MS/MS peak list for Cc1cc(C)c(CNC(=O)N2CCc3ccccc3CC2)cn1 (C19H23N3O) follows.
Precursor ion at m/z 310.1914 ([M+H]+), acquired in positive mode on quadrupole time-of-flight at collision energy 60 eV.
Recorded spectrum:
120.0815 (100, C8H10N+), 121.0889 (37, C8H11N+), 163.0873 (26, C9H11N2O+), 91.0549 (8, C7H7+), 77.0396 (7, C6H5+), 106.0657 (4, C7H8N+), 105.0577 (4, C7H7N+), 92.0502 (3, C6H6N+)
Ion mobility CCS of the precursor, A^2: 169.5
